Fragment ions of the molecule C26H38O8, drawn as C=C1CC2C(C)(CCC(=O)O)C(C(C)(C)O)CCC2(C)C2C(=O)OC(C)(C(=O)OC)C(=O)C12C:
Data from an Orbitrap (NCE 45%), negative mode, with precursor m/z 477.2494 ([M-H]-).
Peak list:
361.2361:100 [C22H33O4-],85.0292:65 [C4H5O2-],57.0342:64 [C3H5O-],283.1689:41 [C19H23O2-],71.0135:28 [C3H3O2-],59.0135:25 [C2H3O2-],357.2057:18 [C22H29O4-],243.1736:17 [C17H23O-],301.1803:17 [C19H25O3-],227.1437:16 [C16H19O-],255.1367:15 [C17H19O2-],341.2089:14 [C22H29O3-],241.1587:14 [C17H21O-]
